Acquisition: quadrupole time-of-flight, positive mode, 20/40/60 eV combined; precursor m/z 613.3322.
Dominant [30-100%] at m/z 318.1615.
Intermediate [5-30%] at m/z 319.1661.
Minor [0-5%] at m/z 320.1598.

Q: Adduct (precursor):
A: [2M+Na]+
Q: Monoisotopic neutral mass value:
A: 295.1718
Q: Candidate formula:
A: C15H25N3OS
Q: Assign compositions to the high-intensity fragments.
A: 318.1615 C15H25N3NaOS+
